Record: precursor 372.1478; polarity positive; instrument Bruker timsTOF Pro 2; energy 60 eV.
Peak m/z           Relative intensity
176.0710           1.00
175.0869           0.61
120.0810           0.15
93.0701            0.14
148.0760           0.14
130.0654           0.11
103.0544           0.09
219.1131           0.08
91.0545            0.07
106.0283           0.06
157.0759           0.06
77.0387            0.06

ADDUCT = [M+H]+
FORMULA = C20H22ClN3O2
FRAGMENTS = 219.1131 C12H15N2O2+; 176.0710 C10H10NO2+; 175.0869 C10H11N2O+; 148.0760 C9H10NO+; 130.0654 C9H8N+; 120.0810 C8H10N+; 103.0544 C8H7+; 91.0545 C7H7+
SMILES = O=C(c1cc2c([nH]c1=O)CCCC2)N1CCNCC1c1cccc(Cl)c1
